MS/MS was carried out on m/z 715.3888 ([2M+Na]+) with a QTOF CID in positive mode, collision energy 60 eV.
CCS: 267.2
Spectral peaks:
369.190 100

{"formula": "C18H26N4O3", "fragments": "369.190 C18H26N4NaO3+", "rdbe": "8"}
